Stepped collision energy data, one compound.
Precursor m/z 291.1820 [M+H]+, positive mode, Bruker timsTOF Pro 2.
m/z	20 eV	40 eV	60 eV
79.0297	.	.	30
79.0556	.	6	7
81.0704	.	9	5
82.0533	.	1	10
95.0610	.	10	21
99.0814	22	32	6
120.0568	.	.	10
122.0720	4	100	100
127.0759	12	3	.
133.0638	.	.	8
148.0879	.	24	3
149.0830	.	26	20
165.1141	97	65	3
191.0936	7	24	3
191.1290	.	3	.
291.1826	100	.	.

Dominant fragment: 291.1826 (C15H23N4O2+) at low energy, 122.0720 (C6H8N3+) at high energy.
Question: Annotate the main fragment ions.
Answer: 191.0936 C9H11N4O+; 165.1141 C8H13N4+; 149.0830 C7H9N4+; 148.0879 C8H10N3+; 127.0759 C7H11O2+; 122.0720 C6H8N3+; 120.0568 C6H6N3+; 99.0814 C6H11O+
Question: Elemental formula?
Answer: C15H22N4O2
Question: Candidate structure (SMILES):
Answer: CC1OCCCC1C(=O)N1CCN(c2cnccn2)CC1
